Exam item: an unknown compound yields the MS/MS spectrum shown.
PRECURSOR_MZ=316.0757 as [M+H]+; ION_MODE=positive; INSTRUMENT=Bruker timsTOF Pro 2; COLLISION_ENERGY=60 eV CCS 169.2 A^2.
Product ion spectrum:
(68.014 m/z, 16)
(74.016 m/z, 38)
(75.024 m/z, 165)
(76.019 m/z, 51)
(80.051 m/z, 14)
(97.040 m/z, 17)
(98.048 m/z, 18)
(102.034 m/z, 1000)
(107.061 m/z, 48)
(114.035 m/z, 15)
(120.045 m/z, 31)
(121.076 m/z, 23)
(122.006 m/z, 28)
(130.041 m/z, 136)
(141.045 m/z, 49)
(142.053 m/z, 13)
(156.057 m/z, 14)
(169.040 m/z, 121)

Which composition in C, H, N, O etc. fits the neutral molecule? C15H13N3O3S. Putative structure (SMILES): CC#CCN(c1cc(C)on1)S(=O)(=O)c1cccc(C#N)c1.
